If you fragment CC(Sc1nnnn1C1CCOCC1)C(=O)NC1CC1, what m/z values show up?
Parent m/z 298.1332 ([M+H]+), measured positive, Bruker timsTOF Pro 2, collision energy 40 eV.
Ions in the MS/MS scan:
129.0236 100 C3H5N4S+
116.0535 31 C5H10NS+
85.0655 30 C5H9O+
84.0815 21 C5H10N+
86.0066 17 C3H4NS+
144.0483 17 C6H10NOS+
157.0181 13 C4H5N4OS+
88.0221 12 C3H6NS+
101.0176 9
99.0267 6
213.0801 5 C8H13N4OS+
183.0708 5 C7H11N4S+
73.0111 5 C3H5S+
67.0559 5 C5H7+
82.0653 4 C5H8N+
72.0040 3 C3H4S+
